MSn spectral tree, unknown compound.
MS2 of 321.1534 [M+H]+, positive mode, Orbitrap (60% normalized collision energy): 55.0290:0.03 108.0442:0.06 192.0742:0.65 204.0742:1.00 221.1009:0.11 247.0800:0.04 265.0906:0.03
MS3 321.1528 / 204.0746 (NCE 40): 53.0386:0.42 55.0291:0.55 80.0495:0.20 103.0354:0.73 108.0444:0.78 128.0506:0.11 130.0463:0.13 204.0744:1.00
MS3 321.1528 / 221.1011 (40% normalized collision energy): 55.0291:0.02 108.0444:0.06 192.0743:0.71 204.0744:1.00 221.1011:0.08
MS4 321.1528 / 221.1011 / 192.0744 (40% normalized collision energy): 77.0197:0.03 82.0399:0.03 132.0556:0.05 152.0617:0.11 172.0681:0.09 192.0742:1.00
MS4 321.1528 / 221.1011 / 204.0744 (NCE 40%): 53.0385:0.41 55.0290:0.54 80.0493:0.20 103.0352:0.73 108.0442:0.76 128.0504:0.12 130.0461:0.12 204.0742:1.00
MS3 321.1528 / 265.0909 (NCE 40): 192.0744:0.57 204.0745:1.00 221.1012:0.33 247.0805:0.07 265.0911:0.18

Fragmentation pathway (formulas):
C13H20F3N4O2+, minus C5H11NO2 gives C8H9F3N3+
C13H20F3N4O2+, minus C5H8O2 gives C8H12F3N4+, minus CH3N gives C7H9F3N3+
C13H20F3N4O2+, minus C5H8O2 gives C8H12F3N4+, minus H3N gives C8H9F3N3+
C13H20F3N4O2+, minus C4H8 gives C9H12F3N4O2+
formula: C13H19F3N4O2
smiles: CC(C)(C)OC(=O)NCc1nnc2n1CC(C(F)(F)F)CC2
